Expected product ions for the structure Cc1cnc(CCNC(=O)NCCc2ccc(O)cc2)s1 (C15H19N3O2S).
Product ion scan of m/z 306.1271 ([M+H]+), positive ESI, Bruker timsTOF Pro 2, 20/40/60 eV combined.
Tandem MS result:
# HIGH, over 30%
126.0377 [C6H8NS+] 143.0643 [C6H11N2S+] 169.0438 [C7H9N2OS+]
# MID, 5 to 30%
73.0108 113.0296 [C5H7NS+] 114.0377 [C5H8NS+] 121.0653 [C8H9O+] 138.0920 [C8H12NO+] 171.0406
# LOW, up to 5%
77.0387 [C6H5+] 93.0697 [C7H9+] 103.0546 [C8H7+] 306.1268 [C15H20N3O2S+]
CCS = 165.0
